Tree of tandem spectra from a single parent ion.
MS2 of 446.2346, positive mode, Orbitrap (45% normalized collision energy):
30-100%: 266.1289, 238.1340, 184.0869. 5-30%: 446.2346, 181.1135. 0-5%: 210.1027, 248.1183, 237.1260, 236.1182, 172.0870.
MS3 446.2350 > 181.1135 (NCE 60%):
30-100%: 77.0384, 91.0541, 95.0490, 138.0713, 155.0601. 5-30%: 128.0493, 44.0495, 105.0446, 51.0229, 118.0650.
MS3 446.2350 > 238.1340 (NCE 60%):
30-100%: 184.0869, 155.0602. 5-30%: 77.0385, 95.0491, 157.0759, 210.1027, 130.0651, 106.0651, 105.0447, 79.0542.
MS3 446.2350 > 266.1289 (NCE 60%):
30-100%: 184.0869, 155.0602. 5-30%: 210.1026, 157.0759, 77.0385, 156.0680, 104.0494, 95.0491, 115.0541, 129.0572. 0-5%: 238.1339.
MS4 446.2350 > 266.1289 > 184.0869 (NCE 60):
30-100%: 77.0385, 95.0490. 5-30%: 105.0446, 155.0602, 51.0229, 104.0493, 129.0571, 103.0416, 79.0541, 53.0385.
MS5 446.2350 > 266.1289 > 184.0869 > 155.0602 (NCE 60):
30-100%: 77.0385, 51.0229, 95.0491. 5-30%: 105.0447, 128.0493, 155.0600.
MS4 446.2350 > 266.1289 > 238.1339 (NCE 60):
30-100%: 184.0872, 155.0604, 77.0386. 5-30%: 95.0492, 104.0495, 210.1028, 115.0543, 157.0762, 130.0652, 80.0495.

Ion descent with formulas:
C26H29FN5O+ -(C16H15N3O)-> C10H14FN2+
C26H29FN5O+ -(C11H13FN2O)-> C15H16N3+
C26H29FN5O+ -(C10H13FN2)-> C16H16N3O+ -(C5H6O)-> C11H10N3+ -(CH3N)-> C10H7N2+
C26H29FN5O+ -(C10H13FN2)-> C16H16N3O+ -(CO)-> C15H16N3+
1. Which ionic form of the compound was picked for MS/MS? [M+H]+
2. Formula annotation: C26H28FN5O
3. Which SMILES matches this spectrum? O=C(C1CCN(c2ccc(-c3ccccc3)nn2)CC1)N1CCN(c2ccccc2F)CC1
